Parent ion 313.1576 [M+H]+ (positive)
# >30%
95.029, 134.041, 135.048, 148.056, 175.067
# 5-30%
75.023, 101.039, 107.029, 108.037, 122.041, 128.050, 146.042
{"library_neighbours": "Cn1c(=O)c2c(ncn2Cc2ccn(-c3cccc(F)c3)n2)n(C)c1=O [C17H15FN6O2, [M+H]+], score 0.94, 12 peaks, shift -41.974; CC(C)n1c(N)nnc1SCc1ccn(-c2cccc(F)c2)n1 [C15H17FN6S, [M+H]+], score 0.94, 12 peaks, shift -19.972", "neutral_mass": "312.1499", "candidate_formulas": "C16H17FN6 (+1.4 ppm), C15H27ClF2S (+4.2 ppm), C10H22ClFN6O2 (+8.5 ppm), C18H20N2O3 (+9.4 ppm); 35 CHNOPSFCl formulas within 10 ppm", "formula": "C16H17FN6", "precursor_ion": "C16H18FN6+", "fragments": "175.067 C10H8FN2+; 128.050 C9H6N+; 95.029 C6H4F+", "smiles": "Fc1cccc(-n2ccc(CNC3CCc4ncnn4C3)n2)c1", "instrument": "Bruker timsTOF Pro 2", "collision_energy": "60 eV", "ccs": "170.6"}
